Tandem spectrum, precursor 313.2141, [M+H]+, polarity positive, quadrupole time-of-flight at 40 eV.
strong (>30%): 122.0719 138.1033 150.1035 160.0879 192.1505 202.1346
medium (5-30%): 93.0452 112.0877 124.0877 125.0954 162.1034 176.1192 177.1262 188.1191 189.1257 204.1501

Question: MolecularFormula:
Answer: C17H24N6
Question: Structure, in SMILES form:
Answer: Cc1nccnc1N1CC(c2nc(C(C)C)n[nH]2)C(C2CC2)C1
